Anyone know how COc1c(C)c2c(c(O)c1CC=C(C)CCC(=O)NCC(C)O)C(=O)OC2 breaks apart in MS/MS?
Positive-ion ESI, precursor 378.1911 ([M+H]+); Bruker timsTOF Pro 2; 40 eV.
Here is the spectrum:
- >30%: 159.045; 207.066
- 5-30%: 195.066; 285.113
- <5%: 177.056; 270.089
